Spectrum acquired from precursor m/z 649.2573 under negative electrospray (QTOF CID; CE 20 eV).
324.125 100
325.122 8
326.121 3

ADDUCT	[2M-H]-
NEUTRAL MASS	325.1321
FORMULA	C12H19N7O2S
FRAGMENTS	324.125 C12H18N7O2S-
GROUPS	urea, thioether
SMILES	Cc1nn2c(SCCNC(=O)NC(C)(C)C)nnc2nc1O
NAME	3-tert-butyl-1-[2-({7-hydroxy-6-methyl-[1,2,4]triazolo[4,3-b][1,2,4]triazin-3-yl}sulfanyl)ethyl]urea
